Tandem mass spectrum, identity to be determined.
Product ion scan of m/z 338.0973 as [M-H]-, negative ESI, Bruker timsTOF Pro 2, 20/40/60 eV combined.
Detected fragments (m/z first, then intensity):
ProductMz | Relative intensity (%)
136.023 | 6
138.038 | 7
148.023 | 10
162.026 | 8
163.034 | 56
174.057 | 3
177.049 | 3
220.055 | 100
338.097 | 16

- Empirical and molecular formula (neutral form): C18H17N3O2S
- Structure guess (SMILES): Cc1ccc2nc(NC(=O)CNC(=O)Cc3ccccc3)sc2c1
